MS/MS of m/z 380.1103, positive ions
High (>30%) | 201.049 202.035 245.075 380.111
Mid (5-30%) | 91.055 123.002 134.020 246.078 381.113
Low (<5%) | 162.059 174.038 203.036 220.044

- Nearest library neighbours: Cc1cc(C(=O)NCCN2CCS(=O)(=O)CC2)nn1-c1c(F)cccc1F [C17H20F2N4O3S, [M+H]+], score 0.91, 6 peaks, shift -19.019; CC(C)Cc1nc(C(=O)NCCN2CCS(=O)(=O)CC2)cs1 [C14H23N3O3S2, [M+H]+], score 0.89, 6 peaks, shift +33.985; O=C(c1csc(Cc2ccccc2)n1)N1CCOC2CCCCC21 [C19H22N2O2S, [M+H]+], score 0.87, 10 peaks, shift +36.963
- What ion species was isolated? [M+H]+
- What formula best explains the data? C17H21N3O3S2
- What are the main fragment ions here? 245.075 C13H13N2OS+, 201.049 C11H9N2S+, 162.059 C6H12NO2S+, 123.002 C5H3N2S+, 91.055 C7H7+
- What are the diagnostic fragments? 91.055 = benzyl/tropylium
- Calc. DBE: 9
- Give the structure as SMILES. c1ccccc1Cc1nc(C(=O)NCCN2CCS(=O)(=O)CC2)cs1
- Instrument: Bruker timsTOF Pro 2
- Collision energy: stepped 20/40/60 eV
- Collision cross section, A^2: 197.5
